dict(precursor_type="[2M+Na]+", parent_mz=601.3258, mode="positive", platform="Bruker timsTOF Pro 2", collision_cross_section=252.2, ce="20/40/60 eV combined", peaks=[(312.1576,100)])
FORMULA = C17H23NO3
FRAGMENTS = 312.1576 C17H23NNaO3+
RDBE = 7
